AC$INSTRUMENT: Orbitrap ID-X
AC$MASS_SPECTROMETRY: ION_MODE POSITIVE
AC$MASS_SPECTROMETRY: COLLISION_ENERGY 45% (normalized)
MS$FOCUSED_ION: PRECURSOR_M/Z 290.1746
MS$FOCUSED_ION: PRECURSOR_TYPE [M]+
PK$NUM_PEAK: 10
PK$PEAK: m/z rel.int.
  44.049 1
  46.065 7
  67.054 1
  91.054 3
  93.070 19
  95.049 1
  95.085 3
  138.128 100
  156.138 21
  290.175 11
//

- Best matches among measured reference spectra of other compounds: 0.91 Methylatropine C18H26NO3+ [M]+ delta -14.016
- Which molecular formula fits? C17H24NO3+
- Class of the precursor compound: Tropane alkaloids
- Does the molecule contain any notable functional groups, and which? ester, alcohol, quaternary ammonium, benzene ring, piperidine, pyrrolidine
- Identity: Methylhomatropine
- Annotated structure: O=C(OC1CC2CCC(C1)[N+]2(C)C)C(O)c1ccccc1
